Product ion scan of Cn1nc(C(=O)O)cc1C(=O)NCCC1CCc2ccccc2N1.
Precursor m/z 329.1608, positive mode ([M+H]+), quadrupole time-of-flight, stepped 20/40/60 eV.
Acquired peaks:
ions <- data.frame(mass = c(106.0658, 132.0815, 153.0302, 158.0972, 160.1125, 311.1502, 329.1614),
  intensity = c(87, 20, 41, 8, 16, 20, 100),
  annotation = c("C7H8N+", "C9H10N+", "C6H5N2O3+", "C11H12N+", "C11H14N+", "C17H19N4O2+", "C17H21N4O3+"))
